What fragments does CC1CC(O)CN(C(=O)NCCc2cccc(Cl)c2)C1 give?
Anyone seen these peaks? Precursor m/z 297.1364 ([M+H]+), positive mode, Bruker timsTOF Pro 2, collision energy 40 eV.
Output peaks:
98.0967  999
81.0698  183
116.1075  72
139.0317  71
103.0545  67
79.0540  49
82.0289  42
70.0650  33
96.0810  26
CCS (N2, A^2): 163.3
